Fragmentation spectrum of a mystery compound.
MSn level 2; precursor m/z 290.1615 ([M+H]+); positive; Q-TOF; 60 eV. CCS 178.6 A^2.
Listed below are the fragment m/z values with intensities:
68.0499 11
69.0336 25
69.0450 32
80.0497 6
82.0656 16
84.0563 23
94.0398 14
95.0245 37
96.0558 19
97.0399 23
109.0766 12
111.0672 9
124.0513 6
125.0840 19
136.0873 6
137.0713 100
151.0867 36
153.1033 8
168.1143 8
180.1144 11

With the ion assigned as [M+H]+, the free molecule has mass 290.1615 - 1.0073 = 289.1542.
Of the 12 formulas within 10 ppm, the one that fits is C14H19N5O2 (+1.2 ppm, RDBE 8).
Fragments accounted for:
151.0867 C8H11N2O+, loss of C6H9N3O
137.0713 C7H9N2O+, loss of C7H11N3O
97.0399 C4H5N2O+, loss of C10H15N3O
95.0245 C4H3N2O+, loss of C10H17N3O
84.0563 C3H6N3+, loss of C11H14N2O2
69.0450 C3H5N2+, loss of C11H15N3O2
69.0336 C4H5O+, loss of C10H15N5O
Bond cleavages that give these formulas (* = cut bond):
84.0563 *Nc1cnn(*)c1
69.0450 *c1cnn(*)c1
We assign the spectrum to N-{1-[(5-cyclopropyl-1,2,4-oxadiazol-3-yl)methyl]-1H-pyrazol-4-yl}-2,2-dimethylpropanamide, formula C14H19N5O2, SMILES CC(C)(C)C(=O)Nc1cnn(Cc2noc(C3CC3)n2)c1.
